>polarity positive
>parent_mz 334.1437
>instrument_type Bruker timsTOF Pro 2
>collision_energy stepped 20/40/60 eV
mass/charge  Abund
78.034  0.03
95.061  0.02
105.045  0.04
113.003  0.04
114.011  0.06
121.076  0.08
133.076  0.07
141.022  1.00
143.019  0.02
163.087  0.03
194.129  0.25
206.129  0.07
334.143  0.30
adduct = [M+H]+
candidate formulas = C12H21FN5O3P (-0.5 ppm), C16H20ClN5O (+2.4 ppm), C12H25ClFNO6 (+2.9 ppm), C13H24ClN5OS (-7.8 ppm), C9H25ClN5O4P (+9.5 ppm); 54 CHNOPSFCl formulas within 10 ppm
formula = C16H20ClN5O
fragments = 206.129 C11H16N3O+, 194.129 C10H16N3O+, 163.087 C9H11N2O+, 141.022 C6H6ClN2+, 133.076 C8H9N2+, 121.076 C7H9N2+, 114.011 C5H5ClN+, 105.045 C6H5N2+
smiles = CN1C(=O)CCC(CNc2ccncc2Cl)C1c1cnn(C)c1
name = (5R,6S)-5-{[(3-chloropyridin-4-yl)amino]methyl}-1-methyl-6-(1-methyl-1H-pyrazol-4-yl)piperidin-2-one
